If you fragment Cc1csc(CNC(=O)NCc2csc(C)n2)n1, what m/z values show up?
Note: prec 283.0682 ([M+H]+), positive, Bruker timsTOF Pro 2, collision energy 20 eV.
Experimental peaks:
112.022 85
114.018 3
129.049 100
155.028 86
157.025 5
283.069 3
